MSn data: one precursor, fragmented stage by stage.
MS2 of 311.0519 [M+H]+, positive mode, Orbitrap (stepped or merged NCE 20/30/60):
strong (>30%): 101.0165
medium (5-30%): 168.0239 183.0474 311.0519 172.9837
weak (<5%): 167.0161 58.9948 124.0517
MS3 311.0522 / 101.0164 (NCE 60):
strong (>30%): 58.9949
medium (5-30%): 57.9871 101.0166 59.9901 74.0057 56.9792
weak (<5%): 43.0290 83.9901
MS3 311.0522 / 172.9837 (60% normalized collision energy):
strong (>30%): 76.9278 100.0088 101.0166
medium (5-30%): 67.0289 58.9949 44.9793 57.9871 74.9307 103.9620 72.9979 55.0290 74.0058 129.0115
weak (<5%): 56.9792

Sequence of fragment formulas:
C13H15N2O3S2+, minus C10H10O3S gives C3H5N2S+
C13H15N2O3S2+, minus C8H10O2 gives C5H5N2OS2+
{"formula": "C13H14N2O3S2", "smiles": "COc1cccc(SCC(=O)Nc2nccs2)c1OC"}
